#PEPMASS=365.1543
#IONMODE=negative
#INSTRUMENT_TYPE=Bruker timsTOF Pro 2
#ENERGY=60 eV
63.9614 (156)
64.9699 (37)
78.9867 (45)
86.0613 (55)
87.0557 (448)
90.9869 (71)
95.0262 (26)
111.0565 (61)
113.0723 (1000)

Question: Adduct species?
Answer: [M-H]-
Question: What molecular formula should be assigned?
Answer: C18H26N2O4S
Question: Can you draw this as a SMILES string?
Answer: Cc1ccc(CCC(=O)NC(C)C(=O)N2CCS(=O)(=O)CC2)c(C)c1
